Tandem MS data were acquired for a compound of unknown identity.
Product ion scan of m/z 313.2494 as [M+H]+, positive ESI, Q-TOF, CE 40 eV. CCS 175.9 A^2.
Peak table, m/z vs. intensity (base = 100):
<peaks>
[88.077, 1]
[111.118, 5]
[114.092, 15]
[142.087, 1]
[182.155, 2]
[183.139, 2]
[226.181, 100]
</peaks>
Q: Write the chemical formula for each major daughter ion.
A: 226.181 C13H24NO2+, 114.092 C6H12NO+, 111.118 C8H15+
Q: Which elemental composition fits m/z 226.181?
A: C13H24NO2+
Q: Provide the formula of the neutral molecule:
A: C17H32N2O3
Q: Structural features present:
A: amide, alcohol, tertiary amine, morpholine
Q: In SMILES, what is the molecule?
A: CC1(C)CCCCC1C(=O)N(CCO)CCN1CCOCC1
